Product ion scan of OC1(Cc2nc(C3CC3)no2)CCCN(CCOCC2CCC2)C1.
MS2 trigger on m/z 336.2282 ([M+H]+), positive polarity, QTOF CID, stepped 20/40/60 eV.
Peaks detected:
96.0818 / 0.052 (C6H10N+), 122.0974 / 0.028 (C8H12N+), 124.1130 / 0.029 (C8H14N+), 126.0923 / 0.159 (C7H12NO+), 140.1080 / 0.033 (C8H14NO+), 180.1394 / 0.043 (C11H18NO+), 208.1706 / 0.290 (C13H22NO+), 212.1653 / 0.083 (C12H22NO2+), 234.1511 / 0.028, 250.1557 / 0.059 (C13H20N3O2+), 318.2188 / 0.099 (C18H28N3O2+), 336.2292 / 1.000 (C18H30N3O3+)
